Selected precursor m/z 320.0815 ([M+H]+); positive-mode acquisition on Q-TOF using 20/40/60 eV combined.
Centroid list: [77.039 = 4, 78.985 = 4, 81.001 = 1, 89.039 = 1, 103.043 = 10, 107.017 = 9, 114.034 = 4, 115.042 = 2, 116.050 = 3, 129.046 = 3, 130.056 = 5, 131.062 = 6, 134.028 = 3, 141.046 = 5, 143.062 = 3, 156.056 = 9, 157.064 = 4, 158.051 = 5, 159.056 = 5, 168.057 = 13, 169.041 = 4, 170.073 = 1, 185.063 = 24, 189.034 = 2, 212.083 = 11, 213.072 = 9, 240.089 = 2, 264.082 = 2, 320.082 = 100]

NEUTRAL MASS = 319.0739
PRECURSOR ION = C13H14N5O3S+
FRAGMENTS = 107.017 C3H7O2S+, 78.985 CH3O2S+, 77.039 C6H5+
DIAGNOSTIC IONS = 77.039 = phenyl
FORMULA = C13H13N5O3S
RDBE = 10
GROUPS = benzene ring; pyrimidine
SMILES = CS(=O)(=O)CCn1cnc2c(nnn2-c2ccccc2)c1=O
